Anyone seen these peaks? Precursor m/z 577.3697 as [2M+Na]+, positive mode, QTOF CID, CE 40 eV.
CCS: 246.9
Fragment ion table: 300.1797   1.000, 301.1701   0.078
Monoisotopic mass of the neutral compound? 277.1903. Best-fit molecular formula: C14H23N5O. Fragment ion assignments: 300.1797 C14H23N5NaO+. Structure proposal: CCn1nc(C)c(CNC(=O)C2CC3CC(N)C3C2)n1.
